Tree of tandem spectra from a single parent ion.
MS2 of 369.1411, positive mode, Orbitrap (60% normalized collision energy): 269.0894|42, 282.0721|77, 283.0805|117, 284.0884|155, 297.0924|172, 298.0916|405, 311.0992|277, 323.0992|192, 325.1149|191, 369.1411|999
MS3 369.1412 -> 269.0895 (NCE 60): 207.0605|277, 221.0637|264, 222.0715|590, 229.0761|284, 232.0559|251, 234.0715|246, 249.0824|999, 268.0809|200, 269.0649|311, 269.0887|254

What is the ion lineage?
C21H19F2N2O2+ -(C5H8O2)-> C16H11F2N2+
Adduct	[M+H]+
Formula	C21H18F2N2O2
Smiles	Oc1c(F)cc(-c2cnccc2-c2ccc(N3CCOCC3)cc2)cc1F
